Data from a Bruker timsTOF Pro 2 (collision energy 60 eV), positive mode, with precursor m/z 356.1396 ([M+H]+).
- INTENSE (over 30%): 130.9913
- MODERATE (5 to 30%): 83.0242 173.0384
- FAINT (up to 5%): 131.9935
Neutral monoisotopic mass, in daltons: 355.1314. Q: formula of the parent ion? C14H22N5O4S+. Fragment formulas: 130.9913 C3H3N2O2S+; 83.0242 C3H3N2O+. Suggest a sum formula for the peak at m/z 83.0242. C3H3N2O+. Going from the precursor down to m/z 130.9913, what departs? C11H19N3O2. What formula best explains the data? C14H21N5O4S. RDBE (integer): 7. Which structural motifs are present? methoxy, sulfonamide, pyrrolidine, pyrazole. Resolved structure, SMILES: COC1CC(c2nc(C)no2)N(S(=O)(=O)c2cnn(C(C)C)c2)C1.
